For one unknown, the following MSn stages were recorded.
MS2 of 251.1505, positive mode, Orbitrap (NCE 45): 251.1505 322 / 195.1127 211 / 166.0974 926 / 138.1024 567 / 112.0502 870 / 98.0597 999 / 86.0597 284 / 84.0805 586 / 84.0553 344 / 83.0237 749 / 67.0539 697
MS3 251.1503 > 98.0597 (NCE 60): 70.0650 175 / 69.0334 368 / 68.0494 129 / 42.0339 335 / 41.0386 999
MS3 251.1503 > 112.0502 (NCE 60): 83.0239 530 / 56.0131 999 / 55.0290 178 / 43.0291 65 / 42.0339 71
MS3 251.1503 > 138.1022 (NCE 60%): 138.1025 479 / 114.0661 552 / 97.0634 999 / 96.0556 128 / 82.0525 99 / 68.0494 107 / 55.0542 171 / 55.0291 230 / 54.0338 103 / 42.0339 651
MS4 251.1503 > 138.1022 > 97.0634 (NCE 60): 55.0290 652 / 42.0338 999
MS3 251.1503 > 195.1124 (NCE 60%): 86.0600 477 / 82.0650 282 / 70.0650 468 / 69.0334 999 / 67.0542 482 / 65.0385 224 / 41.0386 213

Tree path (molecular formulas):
C12H19N4O2+ -(C7H11N3O)-> C5H8NO+
C12H19N4O2+ -(C8H13NO)-> C4H6N3O+
C12H19N4O2+ -(C5H7NO2)-> C7H12N3+ -(C3H5)-> C4H7N3+
C12H19N4O2+ -(C2H4N2)-> C10H15N2O2+
ADDUCT	[M+H]+
FORMULA	C12H18N4O2
SMILES	N1(C2CCCN(c3nnc(C)o3)C2)CCCC1=O
